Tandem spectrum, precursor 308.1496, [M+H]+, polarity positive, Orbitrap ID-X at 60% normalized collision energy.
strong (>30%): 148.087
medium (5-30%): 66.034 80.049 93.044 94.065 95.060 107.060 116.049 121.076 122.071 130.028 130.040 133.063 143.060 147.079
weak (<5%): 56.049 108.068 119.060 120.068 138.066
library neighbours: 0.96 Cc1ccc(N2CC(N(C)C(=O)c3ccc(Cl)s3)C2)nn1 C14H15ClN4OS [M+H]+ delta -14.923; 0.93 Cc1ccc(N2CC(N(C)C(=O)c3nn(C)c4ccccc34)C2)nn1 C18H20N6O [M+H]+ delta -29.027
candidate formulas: C12H17F4N5 (+1.0 ppm), C16H21NO5 (+1.1 ppm), C17H17N5O (-3.2 ppm), C9H19ClFN9 (-4.1 ppm); 12 CHNOPSFCl formulas within 5 ppm
formula: C17H17N5O
name: 4-cyano-N-methyl-N-[1-(6-methylpyridazin-3-yl)azetidin-3-yl]benzamide
smiles: Cc1ccc(N2CC(N(C)C(=O)c3ccc(C#N)cc3)C2)nn1
